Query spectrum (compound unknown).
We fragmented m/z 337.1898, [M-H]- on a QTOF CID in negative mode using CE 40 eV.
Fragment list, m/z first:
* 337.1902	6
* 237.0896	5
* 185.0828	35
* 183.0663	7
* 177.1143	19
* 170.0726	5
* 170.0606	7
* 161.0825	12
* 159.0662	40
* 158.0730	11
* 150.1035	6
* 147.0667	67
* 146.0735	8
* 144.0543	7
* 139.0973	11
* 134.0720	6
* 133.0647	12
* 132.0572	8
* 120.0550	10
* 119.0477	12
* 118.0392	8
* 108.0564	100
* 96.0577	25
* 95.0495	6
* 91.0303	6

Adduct [M-H]- -> M = 337.1898 + 1.0073 = 338.1971 Da
28 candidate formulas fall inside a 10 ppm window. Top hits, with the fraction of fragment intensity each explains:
C17H22N8 +1.0 ppm, 94%
C14H23FN8O -2.4 ppm, 97%
C17H27FN4S +9.0 ppm, 91%
C14H26N8S -9.0 ppm, 91%
Fragment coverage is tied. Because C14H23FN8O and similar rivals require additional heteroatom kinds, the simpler C17H22N8 is chosen (+1.0 ppm; RDBE 11).
Candidate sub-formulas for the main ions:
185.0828 C10H9N4-, loss of C7H12N4
177.1143 C9H13N4-, loss of C8H8N4
161.0825 C8H9N4-, loss of C9H12N4
159.0662 C8H7N4-, loss of C9H14N4
147.0667 C7H7N4-, loss of C10H14N4
108.0564 C5H6N3-, loss of C12H15N5
96.0577 C4H6N3-, loss of C13H15N5
For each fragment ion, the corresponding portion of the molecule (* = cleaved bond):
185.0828 *C1(*)CN(c2nnc(C)c(C)c2C#N)C1
147.0667 *N(*)c1nnc(C)c(C)c1C#N
108.0564 *CC(*)c1nnc(C)[nH]1
96.0577 *C(*)c1nnc(C)[nH]1
Structure: Cc1nnc(C2CN(C)CC23CN(c2nnc(C)c(C)c2C#N)C3)[nH]1 (C17H22N8).
